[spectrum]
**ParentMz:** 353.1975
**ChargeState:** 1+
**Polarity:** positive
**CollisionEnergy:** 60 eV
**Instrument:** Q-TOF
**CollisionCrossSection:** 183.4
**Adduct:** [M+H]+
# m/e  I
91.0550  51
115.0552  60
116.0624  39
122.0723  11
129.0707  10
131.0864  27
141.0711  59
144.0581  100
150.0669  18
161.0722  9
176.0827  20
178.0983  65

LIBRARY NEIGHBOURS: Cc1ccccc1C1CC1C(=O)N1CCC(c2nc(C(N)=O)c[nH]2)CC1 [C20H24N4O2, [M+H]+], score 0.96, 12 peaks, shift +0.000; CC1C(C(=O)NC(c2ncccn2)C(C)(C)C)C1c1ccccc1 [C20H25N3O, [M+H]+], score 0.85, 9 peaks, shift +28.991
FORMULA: C20H24N4O2
PRECURSOR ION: C20H25N4O2+
DIAGNOSTIC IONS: 91.0550 = benzyl/tropylium
GROUPS: amide, benzene ring, piperidine, imidazole
SMILES: CC1C(C(=O)N2CCC(c3nc(C(N)=O)c[nH]3)CC2)C1c1ccccc1
